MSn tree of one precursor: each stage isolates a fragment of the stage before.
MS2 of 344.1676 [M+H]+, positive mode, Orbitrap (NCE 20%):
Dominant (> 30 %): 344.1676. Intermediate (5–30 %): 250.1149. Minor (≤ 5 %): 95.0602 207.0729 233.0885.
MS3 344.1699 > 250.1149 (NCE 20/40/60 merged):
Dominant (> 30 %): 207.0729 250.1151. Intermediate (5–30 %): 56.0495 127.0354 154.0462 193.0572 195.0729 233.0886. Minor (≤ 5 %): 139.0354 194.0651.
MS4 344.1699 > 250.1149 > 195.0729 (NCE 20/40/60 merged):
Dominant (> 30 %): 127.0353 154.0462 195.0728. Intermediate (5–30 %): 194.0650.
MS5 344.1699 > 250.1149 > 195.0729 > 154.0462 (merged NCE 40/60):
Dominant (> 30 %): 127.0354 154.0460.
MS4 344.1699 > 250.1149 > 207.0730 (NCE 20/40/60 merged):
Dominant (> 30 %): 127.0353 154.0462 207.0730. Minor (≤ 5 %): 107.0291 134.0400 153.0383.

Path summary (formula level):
C18H20F2N5+ -(C5H6N2)-> C13H14F2N3+ -(C3H5N)-> C10H9F2N2+ -(C2H3N)-> C8H6F2N+
C18H20F2N5+ -(C5H6N2)-> C13H14F2N3+ -(C2H5N)-> C11H9F2N2+
Formula	C18H19F2N5
Smiles	Cc1cn[nH]c1CNC1CCc2nc(-c3ccc(F)cc3F)cn2C1
